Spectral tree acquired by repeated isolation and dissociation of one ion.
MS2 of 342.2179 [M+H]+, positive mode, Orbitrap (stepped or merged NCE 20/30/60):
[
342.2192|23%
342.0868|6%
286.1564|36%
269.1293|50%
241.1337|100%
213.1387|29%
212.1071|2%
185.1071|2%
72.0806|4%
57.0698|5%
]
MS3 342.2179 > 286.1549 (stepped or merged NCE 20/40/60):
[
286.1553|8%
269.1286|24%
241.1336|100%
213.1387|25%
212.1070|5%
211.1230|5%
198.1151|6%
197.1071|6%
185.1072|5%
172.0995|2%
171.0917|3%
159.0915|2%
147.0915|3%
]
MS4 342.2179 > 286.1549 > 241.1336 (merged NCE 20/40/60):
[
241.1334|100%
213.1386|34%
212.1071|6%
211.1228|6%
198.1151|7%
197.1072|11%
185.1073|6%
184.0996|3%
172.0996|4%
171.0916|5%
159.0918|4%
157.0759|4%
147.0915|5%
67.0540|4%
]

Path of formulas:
C20H28N3O2+ -(C4H8)-> C16H20N3O2+ -(CH3NO)-> C15H17N2O+
{"formula": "C20H27N3O2", "smiles": "Cc1cc2c(cc1C)N(CC(=O)NC(C)(C)C)C(=O)C1CCCC1=N2"}
